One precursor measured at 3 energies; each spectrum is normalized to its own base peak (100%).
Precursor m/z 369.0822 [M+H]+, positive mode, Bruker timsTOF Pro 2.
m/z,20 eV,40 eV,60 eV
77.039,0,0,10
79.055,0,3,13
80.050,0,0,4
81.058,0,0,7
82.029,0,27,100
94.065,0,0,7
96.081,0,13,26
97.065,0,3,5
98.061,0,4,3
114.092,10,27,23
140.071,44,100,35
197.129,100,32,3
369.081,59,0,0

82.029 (C4H4NO+) becomes the base peak at high energy, while 197.129 (C10H17N2O2+) holds that role at low energy.
fragments	197.129 C10H17N2O2+; 140.071 C7H10NO2+; 114.092 C6H12NO+; 96.081 C6H10N+; 82.029 C4H4NO+; 79.055 C6H7+
formula	C16H21BrN2O3
name	N-[2-(2-bromophenoxy)propyl]-8-oxa-3-azabicyclo[3.2.1]octane-3-carboxamide
smiles	CC(CNC(=O)N1CC2CCC(C1)O2)Oc1ccccc1Br
